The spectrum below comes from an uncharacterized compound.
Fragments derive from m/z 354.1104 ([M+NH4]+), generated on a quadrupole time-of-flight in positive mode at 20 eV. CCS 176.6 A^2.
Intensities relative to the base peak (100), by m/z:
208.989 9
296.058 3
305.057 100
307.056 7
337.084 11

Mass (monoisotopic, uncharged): 336.0755
Molecular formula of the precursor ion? C13H19F3N3O3S+
Q: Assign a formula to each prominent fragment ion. 337.084 C13H16F3N2O3S+; 305.057 C12H12F3N2O2S+; 208.989 C7H4F3O2S+
What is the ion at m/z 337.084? C13H16F3N2O3S+
Name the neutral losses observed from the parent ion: H3N (ammonia from the adduct) to 337.084
Based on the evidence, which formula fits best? C13H15F3N2O3S
Total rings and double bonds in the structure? 6
Which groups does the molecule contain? methoxy, nitrile, sulfonamide, benzene ring, trifluoromethyl
Structure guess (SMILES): COCCN(CCC#N)S(=O)(=O)c1cccc(C(F)(F)F)c1
